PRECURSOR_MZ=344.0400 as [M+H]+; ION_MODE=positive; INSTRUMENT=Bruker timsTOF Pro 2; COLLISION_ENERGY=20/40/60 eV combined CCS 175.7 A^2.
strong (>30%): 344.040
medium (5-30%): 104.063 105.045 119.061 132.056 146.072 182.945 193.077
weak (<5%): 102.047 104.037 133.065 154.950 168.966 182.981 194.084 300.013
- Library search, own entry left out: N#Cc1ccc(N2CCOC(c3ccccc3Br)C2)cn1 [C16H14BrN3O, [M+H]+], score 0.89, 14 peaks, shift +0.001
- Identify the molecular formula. C16H14BrN3O
- Determine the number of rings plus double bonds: 11
- Putative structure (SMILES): N#Cc1ccc(N2CCOC(c3cccc(Br)c3)C2)cn1
